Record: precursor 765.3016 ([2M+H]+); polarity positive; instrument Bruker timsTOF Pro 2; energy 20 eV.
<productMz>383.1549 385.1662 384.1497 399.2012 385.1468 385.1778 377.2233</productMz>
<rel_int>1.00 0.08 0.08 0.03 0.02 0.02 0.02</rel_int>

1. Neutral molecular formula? C20H22N4O2S
